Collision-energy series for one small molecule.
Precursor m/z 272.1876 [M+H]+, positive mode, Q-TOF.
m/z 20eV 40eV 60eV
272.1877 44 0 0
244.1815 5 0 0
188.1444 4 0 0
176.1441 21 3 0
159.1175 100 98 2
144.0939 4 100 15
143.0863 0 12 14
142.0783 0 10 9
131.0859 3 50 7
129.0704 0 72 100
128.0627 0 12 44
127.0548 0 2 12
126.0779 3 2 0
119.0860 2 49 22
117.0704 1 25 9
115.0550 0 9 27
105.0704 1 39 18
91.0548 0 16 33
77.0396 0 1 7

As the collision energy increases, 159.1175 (C12H15+) gives way to 129.0704 (C10H9+) as the dominant ion.
1. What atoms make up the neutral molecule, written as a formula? C15H21N5
2. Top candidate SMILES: Cn1nnc(CN2CCCC2c2cccc(C)c2C)n1
